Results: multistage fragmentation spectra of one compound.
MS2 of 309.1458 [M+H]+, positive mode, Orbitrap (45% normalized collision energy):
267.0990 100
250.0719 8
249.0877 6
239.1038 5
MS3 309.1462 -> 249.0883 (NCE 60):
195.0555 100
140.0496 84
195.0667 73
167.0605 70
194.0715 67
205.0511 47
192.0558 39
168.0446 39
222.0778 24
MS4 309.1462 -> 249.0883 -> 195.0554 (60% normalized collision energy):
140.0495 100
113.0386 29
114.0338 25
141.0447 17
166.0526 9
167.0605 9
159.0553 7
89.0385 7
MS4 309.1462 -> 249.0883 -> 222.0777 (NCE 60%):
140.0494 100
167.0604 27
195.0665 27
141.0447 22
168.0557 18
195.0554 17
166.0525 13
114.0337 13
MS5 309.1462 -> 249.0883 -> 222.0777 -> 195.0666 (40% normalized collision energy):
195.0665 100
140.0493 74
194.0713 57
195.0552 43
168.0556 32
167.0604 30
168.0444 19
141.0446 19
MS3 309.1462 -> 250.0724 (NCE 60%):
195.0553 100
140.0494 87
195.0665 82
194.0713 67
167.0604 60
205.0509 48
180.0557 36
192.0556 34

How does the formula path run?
C16H17N6O+ -(C3H8O)-> C13H9N6+ -(CHN)-> C12H8N5+ -(CHN)-> C11H7N4+
C16H17N6O+ -(C3H9N)-> C13H8N5O+
Molecular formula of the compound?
C16H16N6O
What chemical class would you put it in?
Hydroxyindoles
Which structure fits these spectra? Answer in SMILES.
CC(C)n1nc(-c2cc3cc(O)ccc3[nH]2)c2c(N)ncnc21
